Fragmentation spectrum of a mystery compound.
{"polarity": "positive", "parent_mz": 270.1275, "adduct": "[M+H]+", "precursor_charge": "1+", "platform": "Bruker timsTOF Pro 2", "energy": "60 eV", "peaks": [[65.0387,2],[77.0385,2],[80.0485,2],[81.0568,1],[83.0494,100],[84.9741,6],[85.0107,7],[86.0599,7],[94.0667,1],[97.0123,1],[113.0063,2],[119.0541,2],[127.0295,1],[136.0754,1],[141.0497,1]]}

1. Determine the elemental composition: C12H19N3O2S
2. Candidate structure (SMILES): CCc1nnsc1C(=O)N(CC)CC1CCOC1
3. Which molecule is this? N,4-diethyl-N-[(oxolan-3-yl)methyl]-1,2,3-thiadiazole-5-carboxamide
